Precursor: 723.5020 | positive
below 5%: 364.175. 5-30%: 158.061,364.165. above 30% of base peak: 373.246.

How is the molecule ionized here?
[2M+Na]+
Q: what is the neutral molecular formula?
C20H34N2O3
Structure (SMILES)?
C1CCCC1(O)CC(=O)N1CCC(C2CCCCCN2C(C)=O)CC1
Instrument:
Bruker timsTOF Pro 2
Energy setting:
40 eV
Collision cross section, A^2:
264.1
